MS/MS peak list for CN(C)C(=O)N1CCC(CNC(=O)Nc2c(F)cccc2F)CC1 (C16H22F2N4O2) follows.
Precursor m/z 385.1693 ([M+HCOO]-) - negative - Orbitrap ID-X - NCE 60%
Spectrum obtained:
128.0310:100 44.9977:23 150.0227:8 151.0305:2
